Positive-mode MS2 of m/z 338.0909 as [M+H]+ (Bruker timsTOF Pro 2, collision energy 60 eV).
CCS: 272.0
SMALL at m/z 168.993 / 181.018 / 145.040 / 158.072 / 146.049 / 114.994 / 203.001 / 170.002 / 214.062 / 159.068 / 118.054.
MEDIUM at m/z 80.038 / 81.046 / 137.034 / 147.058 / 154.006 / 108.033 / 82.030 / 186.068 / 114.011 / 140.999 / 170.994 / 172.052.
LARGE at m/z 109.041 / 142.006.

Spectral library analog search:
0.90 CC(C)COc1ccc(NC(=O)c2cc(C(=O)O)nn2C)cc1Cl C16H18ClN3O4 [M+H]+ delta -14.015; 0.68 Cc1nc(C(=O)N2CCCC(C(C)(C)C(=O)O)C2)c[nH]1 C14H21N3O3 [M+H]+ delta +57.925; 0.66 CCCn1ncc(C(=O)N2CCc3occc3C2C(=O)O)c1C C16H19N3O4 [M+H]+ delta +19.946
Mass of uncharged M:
337.0829
Formulas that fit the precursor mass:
C15H22Cl2FNS (+0.7 ppm), C10H19ClF3N3O2S (-0.7 ppm), C15H16ClN3O4 (+2.0 ppm), C11H20ClF3NO3P (+4.4 ppm), C9H17F2NO10 (+4.7 ppm); 85 CHNOPSFCl formulas within 10 ppm
Candidate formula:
C15H16ClN3O4
Proposed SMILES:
CCCOc1ccc(NC(=O)c2cc(C(=O)O)nn2C)cc1Cl
